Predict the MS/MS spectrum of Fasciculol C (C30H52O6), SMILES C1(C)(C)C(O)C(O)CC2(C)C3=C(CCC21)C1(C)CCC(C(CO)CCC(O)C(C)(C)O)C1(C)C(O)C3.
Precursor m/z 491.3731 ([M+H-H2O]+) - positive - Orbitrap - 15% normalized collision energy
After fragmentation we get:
Intense [above 30% of base peak] | 437.3421 [C30H45O2+]	455.3522 [C30H47O3+]	473.3628 [C30H49O4+]
Moderate [5-30%] | 109.1012 [C8H13+]	129.0907 [C7H13O2+]	195.1377 [C12H19O2+]	277.2159 [C18H29O2+]	331.2624 [C22H35O2+]	419.3321	491.3730 [C30H51O5+]
